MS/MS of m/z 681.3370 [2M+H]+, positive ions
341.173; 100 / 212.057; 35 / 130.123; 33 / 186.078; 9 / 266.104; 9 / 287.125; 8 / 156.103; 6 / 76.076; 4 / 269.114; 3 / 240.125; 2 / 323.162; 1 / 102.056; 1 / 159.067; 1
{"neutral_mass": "340.1648", "formula": "C17H20N6O2", "fragments": "341.173 C17H21N6O2+; 266.104 C14H12N5O+; 212.057 C10H6N5O+; 186.078 C9H8N5+; 130.123 C7H16NO+", "smiles": "N#Cc1cccnc1-n1cc(NC(=O)N(CCCO)C2CCC2)cn1", "instrument": "Bruker timsTOF Pro 2", "collision_energy": "20/40/60 eV combined", "ccs": "245.6"}
